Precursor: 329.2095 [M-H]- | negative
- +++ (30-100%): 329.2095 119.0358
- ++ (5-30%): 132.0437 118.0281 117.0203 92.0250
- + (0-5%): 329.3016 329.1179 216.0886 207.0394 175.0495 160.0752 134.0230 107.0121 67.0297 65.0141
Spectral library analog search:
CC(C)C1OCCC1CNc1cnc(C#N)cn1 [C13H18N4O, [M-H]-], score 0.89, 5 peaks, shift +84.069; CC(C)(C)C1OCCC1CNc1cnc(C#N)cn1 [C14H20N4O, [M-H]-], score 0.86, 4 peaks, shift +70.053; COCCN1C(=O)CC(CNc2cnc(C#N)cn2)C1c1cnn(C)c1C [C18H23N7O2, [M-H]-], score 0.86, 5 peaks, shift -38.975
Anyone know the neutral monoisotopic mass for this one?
330.2168
Based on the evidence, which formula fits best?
C17H26N6O
Major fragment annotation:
119.0358 C5H3N4-, 118.0281 C5H2N4-, 117.0203 C5HN4-
Predicted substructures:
amide; tertiary amine; piperidine; imidazole; pyrimidine
Suggested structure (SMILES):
[nH]1cnc2ncnc(C(=O)NCC(C)(C)N3CC(C)CC(C)C3)c12
Which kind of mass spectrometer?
Orbitrap ID-X
Collision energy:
NCE 20/45/60 merged
